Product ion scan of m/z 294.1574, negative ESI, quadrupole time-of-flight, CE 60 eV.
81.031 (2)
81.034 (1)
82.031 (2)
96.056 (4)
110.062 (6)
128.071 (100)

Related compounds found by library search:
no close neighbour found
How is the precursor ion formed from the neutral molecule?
[M-H]-
What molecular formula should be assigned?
C13H21N5O3
Assign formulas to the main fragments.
128.071 C6H10NO2-, 110.062 C6H8NO-, 96.056 C4H6N3-
Propose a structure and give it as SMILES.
C1CC(NC(=O)NCCn2cnnc2CC)CC1C(=O)O
